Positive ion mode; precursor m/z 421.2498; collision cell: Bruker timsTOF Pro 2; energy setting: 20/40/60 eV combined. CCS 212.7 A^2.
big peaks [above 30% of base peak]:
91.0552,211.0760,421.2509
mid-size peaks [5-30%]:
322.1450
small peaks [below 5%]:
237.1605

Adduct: [M+H]+
Formula: C26H32N2O3
Smiles: O=C(c1ccc(OCc2ccccc2)cc1)N1CCC(C(=O)N2CCCCCC2)CC1
